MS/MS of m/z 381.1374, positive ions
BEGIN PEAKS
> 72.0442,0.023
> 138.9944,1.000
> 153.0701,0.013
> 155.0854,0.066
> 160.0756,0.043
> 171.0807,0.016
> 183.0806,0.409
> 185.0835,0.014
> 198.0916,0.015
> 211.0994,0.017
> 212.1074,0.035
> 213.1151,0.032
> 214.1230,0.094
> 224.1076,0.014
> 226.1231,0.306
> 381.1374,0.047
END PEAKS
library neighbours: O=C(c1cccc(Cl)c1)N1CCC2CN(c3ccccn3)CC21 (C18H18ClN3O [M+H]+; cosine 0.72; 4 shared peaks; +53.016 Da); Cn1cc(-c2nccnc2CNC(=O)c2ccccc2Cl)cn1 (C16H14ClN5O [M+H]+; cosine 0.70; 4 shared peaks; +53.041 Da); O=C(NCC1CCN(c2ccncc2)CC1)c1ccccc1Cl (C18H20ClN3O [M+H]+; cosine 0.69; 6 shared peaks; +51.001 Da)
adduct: [M+H]+
candidate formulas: C20H20N4O2S (-1.5 ppm), C22H21ClN2O2 (+2.5 ppm), C13H26F2O8S (-4.0 ppm); 65 CHNOPSFCl formulas within 5 ppm
formula: C22H21ClN2O2
precursor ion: C22H22ClN2O2+
fragments: 226.1231 C15H16NO+; 214.1230 C14H16NO+; 212.1074 C14H14NO+; 183.0806 C13H11O+; 160.0756 C10H10NO+; 155.0854 C12H11+; 138.9944 C7H4ClO+
smiles: O=C(c1ccc(Cl)cc1)N1CCC(=Cc2ccc(C3=NCCO3)cc2)CC1
instrument: Orbitrap ID-X
collision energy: NCE 45
